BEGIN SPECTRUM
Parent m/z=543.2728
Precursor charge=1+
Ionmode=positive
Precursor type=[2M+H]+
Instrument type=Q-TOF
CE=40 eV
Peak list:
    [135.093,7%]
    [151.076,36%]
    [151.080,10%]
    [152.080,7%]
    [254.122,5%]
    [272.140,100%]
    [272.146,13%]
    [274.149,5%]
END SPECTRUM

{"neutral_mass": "271.1321", "formula": "C15H17N3O2", "name": "N,1-dimethyl-2-oxo-N-[1-(pyridin-3-yl)ethyl]-1,2-dihydropyridine-4-carboxamide", "smiles": "CC(c1cccnc1)N(C)C(=O)c1ccn(C)c(=O)c1"}
